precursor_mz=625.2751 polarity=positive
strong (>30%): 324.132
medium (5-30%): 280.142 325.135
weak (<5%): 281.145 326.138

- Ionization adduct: [2M+Na]+
- Formula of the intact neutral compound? C16H19N3O3
- Which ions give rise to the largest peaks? 324.132 C16H19N3NaO3+, 280.142 C15H19N3NaO+
- What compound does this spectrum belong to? N-{2-[(5-phenyl-1,3,4-oxadiazol-2-yl)oxy]ethyl}cyclopentanecarboxamide
- What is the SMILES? O=C(NCCOc1nnc(-c2ccccc2)o1)C1CCCC1
- Instrument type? Bruker timsTOF Pro 2
- Energy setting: stepped 20/40/60 eV
- CCS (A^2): 251.9
